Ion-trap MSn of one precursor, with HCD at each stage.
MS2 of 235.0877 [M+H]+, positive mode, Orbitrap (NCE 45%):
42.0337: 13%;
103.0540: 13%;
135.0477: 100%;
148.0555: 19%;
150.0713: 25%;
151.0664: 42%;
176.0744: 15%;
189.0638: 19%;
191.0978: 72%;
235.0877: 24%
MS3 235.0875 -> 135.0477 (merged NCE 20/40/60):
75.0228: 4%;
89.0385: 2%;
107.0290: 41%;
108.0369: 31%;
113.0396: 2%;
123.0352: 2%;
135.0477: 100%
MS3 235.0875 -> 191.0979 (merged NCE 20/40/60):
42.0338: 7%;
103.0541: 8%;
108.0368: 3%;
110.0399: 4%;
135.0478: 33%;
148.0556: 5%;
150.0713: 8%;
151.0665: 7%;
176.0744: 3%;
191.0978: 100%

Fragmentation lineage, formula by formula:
C12H12FN2O2+ -(CO2)-> C11H12FN2+
Q: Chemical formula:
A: C12H11FN2O2
Q: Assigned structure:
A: Cc1nn(-c2ccc(F)cc2)c(C)c1C(=O)O
